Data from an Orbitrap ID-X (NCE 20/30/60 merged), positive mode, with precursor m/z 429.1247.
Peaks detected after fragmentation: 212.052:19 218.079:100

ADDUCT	[M+Na]+
NEUTRAL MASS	406.1351
FORMULA	C23H22N2O3S
SMILES	COc1ccccc1OCC(=O)N(C)C(c1cccs1)c1c[nH]c2ccccc12
